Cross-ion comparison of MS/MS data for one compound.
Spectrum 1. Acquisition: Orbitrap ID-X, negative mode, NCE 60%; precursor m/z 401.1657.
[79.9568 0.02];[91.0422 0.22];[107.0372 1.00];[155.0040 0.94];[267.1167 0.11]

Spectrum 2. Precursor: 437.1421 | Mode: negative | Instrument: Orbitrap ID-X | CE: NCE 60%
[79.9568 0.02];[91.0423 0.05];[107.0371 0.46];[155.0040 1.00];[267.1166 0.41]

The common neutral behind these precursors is 402.1730 from 401.1657 as [M-H]-, 402.1727 from 437.1421 as [M+Cl]-.
Empirical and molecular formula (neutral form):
C20H26N4O3S
Main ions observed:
from the [M+Cl]- precursor, 267.1166 C13H19N2O2S-, 91.0423 C6H5N-
Report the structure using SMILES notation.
c1cc(NC(=O)NCc2cccnc2)ccc1S(=O)(=O)N1CC(C)CC(C)C1
